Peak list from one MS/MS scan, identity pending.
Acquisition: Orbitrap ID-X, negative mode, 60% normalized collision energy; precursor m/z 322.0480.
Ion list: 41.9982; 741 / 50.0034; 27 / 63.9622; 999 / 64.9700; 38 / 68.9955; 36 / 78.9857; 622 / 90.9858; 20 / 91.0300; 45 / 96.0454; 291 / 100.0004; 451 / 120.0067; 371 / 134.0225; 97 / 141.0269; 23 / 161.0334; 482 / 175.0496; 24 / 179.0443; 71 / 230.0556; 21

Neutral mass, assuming [M-H]-: 322.0480 + 1.0073 = 323.0553 Da.
Taking C11H12F3N3O3S from the 38 candidates at 5 ppm (+0.4 ppm error, RDBE 6).
The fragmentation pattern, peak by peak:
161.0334 C6H4F3N2-, loss of C5H7NO3S
96.0454 C5H6NO-, loss of C6H5F3N2O2S
78.9857 CH3O2S-, loss of C10H8F3N3O
63.9622 O2S-, loss of C11H11F3N3O
41.9982 CNO-, loss of C10H11F3N2O2S; cyanate
Formula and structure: C11H12F3N3O3S; Cc1nc(C(=O)NC2CCS(=O)(=O)C2)cc(C(F)(F)F)n1
